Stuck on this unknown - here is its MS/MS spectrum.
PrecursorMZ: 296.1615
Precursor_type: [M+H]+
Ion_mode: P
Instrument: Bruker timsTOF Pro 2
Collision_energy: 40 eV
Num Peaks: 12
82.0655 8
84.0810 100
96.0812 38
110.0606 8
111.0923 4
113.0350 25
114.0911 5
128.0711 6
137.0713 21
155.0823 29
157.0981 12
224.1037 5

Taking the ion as [M+H]+, the neutral mass is 296.1615 - 1.0073 = 295.1542 Da.
Candidates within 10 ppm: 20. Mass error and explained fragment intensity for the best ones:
C14H21N3O4 +3.4 ppm, 100%
C8H22N7O3P +6.9 ppm, 92%
C9H19F2N7O2 -8.8 ppm, 90%
The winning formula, C14H21N3O4, shows a +3.4 ppm deviation and RDBE 6.
Candidate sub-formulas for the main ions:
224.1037 C10H14N3O3+, loss of C4H8O
128.0711 C6H10NO2+, loss of C8H12N2O2
114.0911 C6H12NO+, loss of C8H10N2O3
113.0350 C4H5N2O2+, loss of C10H17NO2
110.0606 C6H8NO+, loss of C8H14N2O3
96.0812 C6H10N+, loss of C8H12N2O4
84.0810 C5H10N+, loss of C9H12N2O4; tetrahydropyridinium (piperidine type)
82.0655 C5H8N+, loss of C9H14N2O4
Observed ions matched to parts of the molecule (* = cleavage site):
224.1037 *C1CCCN(C(=O)Cn2nc(C)oc2=O)C1
128.0711 *OC1CCCN(C(*)=O)C1
114.0911 *COC1CCCN(*)C1
113.0350 *Cn1nc(C)oc1=O
Structure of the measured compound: 3-{2-[3-(cyclopropylmethoxy)piperidin-1-yl]-2-oxoethyl}-5-methyl-2,3-dihydro-1,3,4-oxadiazol-2-one, C14H21N3O4, Cc1nn(CC(=O)N2CCCC(OCC3CC3)C2)c(=O)o1.
